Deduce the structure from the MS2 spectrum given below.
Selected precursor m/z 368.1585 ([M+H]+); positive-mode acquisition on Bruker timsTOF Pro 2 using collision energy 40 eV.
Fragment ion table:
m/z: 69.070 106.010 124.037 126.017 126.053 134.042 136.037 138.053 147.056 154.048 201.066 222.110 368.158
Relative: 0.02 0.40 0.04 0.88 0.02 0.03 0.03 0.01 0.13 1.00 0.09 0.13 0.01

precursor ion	C18H21F3N3O2+
formula	C18H20F3N3O2
rdbe	9
groups	amide, benzene ring, pyrimidine, trifluoromethyl
smiles	O=C(CCn1cnc2ccccc2c1=O)N(CC1CCC1)CC(F)(F)F
